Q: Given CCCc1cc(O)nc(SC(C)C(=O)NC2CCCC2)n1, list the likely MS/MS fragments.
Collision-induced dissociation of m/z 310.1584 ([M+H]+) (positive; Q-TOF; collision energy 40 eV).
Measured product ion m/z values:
30-100%: [138.0920 [C8H12NO+]; 197.0752 [C9H13N2OS+]]
5-30%: [112.0761 [C6H10NO+]; 112.1125 [C7H14N+]; 137.0716 [C7H9N2O+]; 154.0328 [C7H8NOS+]; 199.0716; 225.0700 [C10H13N2O2S+]]
0-5%: [69.0337 [C4H5O+]; 69.0700 [C5H9+]; 86.0060 [C3H4NS+]; 97.0652 [C6H9O+]; 171.0591 [C7H11N2OS+]]
Ion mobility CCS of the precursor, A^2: 176.6
